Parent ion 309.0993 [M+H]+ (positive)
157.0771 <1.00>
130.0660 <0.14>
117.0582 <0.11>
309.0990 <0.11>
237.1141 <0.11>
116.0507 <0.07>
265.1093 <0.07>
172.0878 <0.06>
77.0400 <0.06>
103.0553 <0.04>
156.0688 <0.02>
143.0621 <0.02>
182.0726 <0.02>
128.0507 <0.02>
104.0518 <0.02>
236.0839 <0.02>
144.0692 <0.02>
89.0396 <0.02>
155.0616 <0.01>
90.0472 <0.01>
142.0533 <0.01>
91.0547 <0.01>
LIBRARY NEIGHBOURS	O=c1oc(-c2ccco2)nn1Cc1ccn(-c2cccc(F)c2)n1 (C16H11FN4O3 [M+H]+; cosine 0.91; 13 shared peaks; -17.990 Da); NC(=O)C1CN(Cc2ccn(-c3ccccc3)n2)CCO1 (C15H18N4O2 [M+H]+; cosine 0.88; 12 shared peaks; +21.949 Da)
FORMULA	C16H12N4O3
FRAGMENTS	265.1093 C15H13N4O+; 157.0771 C10H9N2+; 77.0400 C6H5+
DIAGNOSTIC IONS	77.0400 = phenyl
SMILES	O=c1oc(-c2ccco2)nn1Cc1ccn(-c2ccccc2)n1
NAME	5-(furan-2-yl)-3-[(1-phenyl-1H-pyrazol-3-yl)methyl]-2,3-dihydro-1,3,4-oxadiazol-2-one
INSTRUMENT	Bruker timsTOF Pro 2
COLLISION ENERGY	20/40/60 eV combined
